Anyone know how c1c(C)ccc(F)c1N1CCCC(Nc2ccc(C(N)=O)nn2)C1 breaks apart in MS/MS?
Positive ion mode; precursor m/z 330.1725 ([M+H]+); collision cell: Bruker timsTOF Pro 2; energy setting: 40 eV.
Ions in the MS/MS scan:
m/z: 192.119, abundance: 100, ann: C12H15FN+
m/z: 205.109, abundance: 68, ann: C10H13N4O+
m/z: 164.088, abundance: 18, ann: C10H11FN+
m/z: 136.057, abundance: 16, ann: C8H7FN+
m/z: 162.104, abundance: 8
m/z: 120.057, abundance: 6
m/z: 150.072, abundance: 6, ann: C9H9FN+
m/z: 138.072, abundance: 6, ann: C8H9FN+
m/z: 177.096, abundance: 5, ann: C11H12FN+
m/z: 163.062, abundance: 5, ann: C7H7N4O+
m/z: 190.104, abundance: 5, ann: C12H13FN+
m/z: 178.104, abundance: 5, ann: C11H13FN+
m/z: 151.080, abundance: 3, ann: C9H10FN+
